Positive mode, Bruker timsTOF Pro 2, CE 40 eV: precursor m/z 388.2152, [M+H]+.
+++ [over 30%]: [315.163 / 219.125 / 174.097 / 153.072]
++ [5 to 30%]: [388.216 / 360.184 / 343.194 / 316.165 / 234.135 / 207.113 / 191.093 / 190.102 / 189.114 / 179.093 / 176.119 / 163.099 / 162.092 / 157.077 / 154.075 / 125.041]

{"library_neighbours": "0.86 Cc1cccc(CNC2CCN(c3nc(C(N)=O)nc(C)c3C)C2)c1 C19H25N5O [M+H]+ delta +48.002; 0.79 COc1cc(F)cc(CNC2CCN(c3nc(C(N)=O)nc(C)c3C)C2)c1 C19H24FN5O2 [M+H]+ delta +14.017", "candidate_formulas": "C14H32Cl2FN7 (-0.3 ppm), C20H26FN5O2 (+2.2 ppm), C20H34FNOS2 (+3.5 ppm), C16H32ClF2N3O3 (-5.4 ppm), C11H30ClN9O4 (-7.8 ppm); 56 CHNOPSFCl formulas within 10 ppm", "formula": "C20H26FN5O2", "groups": "amide, secondary amine, benzene ring, pyrrolidine, pyrimidine, aryl fluoride", "smiles": "CCOc1cc(F)cc(CNC2CCN(c3nc(C(N)=O)nc(C)c3C)C2)c1"}
